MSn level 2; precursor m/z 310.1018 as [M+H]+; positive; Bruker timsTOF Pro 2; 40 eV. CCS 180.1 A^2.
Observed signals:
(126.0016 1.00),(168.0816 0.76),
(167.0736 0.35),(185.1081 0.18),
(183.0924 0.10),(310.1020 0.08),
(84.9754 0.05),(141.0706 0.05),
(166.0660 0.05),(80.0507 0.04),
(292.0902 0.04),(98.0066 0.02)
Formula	C17H15N3OS
Smiles	Cc1nscc1C(=O)NC(c1ccccc1)c1cccnc1
